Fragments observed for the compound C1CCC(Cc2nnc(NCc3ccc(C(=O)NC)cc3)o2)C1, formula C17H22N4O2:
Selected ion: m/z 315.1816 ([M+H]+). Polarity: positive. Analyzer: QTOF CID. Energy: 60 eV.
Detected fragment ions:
120.081;100 [C8H10N+] 90.047;12 [C7H6+] 91.054;10 [C7H7+] 77.039;7 [C6H5+] 107.049;6 [C7H7O+] 119.073;6 [C8H9N+] 118.042;6 [C6H4N3+] 89.039;4 [C7H5+] 104.050;3 [C7H6N+] 105.057;3 [C7H7N+] 103.055;2 [C8H7+]
CCS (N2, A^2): 186.2
